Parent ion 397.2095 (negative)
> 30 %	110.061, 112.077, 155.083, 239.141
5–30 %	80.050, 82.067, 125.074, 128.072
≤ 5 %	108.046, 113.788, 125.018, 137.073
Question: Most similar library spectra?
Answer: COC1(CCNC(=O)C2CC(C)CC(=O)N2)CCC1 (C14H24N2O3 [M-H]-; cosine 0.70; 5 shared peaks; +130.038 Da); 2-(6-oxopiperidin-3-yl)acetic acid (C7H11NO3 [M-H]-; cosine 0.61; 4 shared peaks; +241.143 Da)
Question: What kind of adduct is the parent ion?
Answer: [M+HCOO]-
Question: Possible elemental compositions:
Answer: C17H28N4O4 (+0.7 ppm), C14H29FN4O5 (-2.6 ppm), C10H25F5N8 (-2.7 ppm), C11H29N8O3P (+3.6 ppm); 31 CHNOPSFCl formulas within 10 ppm
Question: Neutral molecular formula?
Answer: C17H28N4O4
Question: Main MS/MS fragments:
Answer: 239.141 C12H19N2O3-; 155.083 C7H11N2O2-; 112.077 C6H10NO-; 110.061 C6H8NO-; 82.067 C5H8N-
Question: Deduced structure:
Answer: CC(C)c1noc(C(NC(=O)NC2CCOC2C)C2CCOCC2)n1
Question: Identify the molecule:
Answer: 3-(2-methyloxolan-3-yl)-1-[(oxan-4-yl)[3-(propan-2-yl)-1,2,4-oxadiazol-5-yl]methyl]urea
Question: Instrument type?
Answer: Bruker timsTOF Pro 2
Question: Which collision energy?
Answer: 40 eV
Question: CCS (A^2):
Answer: 201.2
